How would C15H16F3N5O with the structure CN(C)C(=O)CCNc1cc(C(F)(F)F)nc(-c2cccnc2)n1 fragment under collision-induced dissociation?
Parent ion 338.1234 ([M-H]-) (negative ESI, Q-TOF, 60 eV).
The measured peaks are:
65.0152 (64), 68.9974 (8), 86.0621 (8), 135.0180 (21), 159.0953 (4), 239.0546 (100)
Collision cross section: 176.0
